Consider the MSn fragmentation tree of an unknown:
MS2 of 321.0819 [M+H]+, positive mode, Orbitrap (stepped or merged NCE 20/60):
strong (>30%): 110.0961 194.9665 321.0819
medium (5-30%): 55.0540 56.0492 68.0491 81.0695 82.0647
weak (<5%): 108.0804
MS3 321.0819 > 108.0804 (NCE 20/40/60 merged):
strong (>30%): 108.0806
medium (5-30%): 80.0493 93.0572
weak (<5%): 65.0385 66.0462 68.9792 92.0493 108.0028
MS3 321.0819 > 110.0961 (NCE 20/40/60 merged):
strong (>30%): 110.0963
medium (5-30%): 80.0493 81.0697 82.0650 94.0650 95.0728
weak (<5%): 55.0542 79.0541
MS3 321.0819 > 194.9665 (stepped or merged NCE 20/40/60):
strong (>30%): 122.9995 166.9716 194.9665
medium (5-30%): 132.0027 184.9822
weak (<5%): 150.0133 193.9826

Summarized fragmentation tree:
C16H18ClN2OS+ -(C9H8ClNOS)-> C7H10N+
C16H18ClN2OS+ -(C9H6ClNOS)-> C7H12N+
C16H18ClN2OS+ -(C7H14N2)-> C9H4ClOS+
Chemical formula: C16H17ClN2OS
Which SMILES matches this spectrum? O=C(NC1CN2CCC1CC2)c1cc2cccc(Cl)c2s1
Annotated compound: Encenicline
